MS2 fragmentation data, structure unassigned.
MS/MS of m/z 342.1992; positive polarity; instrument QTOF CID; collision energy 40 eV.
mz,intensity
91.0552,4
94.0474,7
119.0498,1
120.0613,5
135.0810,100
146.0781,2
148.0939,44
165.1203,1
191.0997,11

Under [M+H]+, neutral M equals 342.1992 - 1.0073 = 341.1919 Da.
formula_candidates=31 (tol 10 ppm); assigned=C17H25F2N3O2; error=+1.3 ppm; rdbe=6
Major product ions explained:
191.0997 C8H13F2N2O+, loss of C9H13NO
148.0939 C7H12F2N+, loss of C10H14N2O2
120.0613 C5H8F2N+, loss of C12H18N2O2
94.0474 C3H6F2N+, loss of C14H20N2O2
Our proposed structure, c1cc(OC)c(C)cc1CNC(=O)NC1CCN(CC(F)F)CC1, matches the formula C17H25F2N3O2.
